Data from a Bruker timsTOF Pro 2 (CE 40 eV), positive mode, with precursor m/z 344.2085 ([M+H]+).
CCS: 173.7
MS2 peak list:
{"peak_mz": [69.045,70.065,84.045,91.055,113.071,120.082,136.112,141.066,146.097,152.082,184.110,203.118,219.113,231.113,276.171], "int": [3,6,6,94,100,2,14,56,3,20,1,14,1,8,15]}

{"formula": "C18H25N5O2", "smiles": "CCN(Cc1ccccc1)C(=O)CNC(=O)NC(C)Cn1ccnc1"}
